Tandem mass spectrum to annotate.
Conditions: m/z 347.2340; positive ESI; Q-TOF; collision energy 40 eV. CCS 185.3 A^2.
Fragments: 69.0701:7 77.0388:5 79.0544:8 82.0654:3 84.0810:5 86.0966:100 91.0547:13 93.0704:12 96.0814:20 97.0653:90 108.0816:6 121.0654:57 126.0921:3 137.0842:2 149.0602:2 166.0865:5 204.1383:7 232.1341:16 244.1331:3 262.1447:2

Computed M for [M+H]+: 347.2340 - 1.0073 = 346.2267
19 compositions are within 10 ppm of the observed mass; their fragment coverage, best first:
C20H30N2O3 +3.1 ppm, 100%
C13H27FN8O2 +7.6 ppm, 99%
C13H30N8OS +1.1 ppm, 97%
C14H31N6O2P +6.1 ppm, 95%
C15H28F2N6O -7.3 ppm, 93%
C20H30N2O3 (+3.1 ppm, RDBE 7) gives the best fit to the product ions.
Fragment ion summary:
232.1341 C14H18NO2+, loss of C6H13NO
121.0654 C8H9O+, loss of C12H22N2O2
97.0653 C6H9O+, loss of C14H22N2O2
96.0814 C6H10N+, loss of C14H21NO3
86.0966 C5H12N+, loss of C15H19NO3
Assigned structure Cc1ccc(OCC(=O)NCC2(N3CCCCC3)CCOCC2)cc1; molecular formula C20H30N2O3.
